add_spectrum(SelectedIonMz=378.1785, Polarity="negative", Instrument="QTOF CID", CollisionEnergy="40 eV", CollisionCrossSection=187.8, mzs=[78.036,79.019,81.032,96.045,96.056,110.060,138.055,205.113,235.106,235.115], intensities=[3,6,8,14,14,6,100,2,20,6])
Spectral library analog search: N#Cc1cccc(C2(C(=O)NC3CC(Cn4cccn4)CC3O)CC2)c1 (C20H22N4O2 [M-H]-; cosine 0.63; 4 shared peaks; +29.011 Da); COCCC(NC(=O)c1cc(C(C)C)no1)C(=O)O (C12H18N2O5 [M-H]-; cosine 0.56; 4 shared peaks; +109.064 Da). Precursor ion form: [M+HCOO]-. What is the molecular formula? C16H23N5O3. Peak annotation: 138.055 C7H8NO2-, 110.060 C6H8NO-, 96.056 C4H6N3-, 96.045 C5H6NO-, 79.019 C5H3O-. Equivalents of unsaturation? 8. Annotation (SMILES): Cn1cnnc1CC1(O)CCCN(CC(=O)NCc2ccco2)C1.
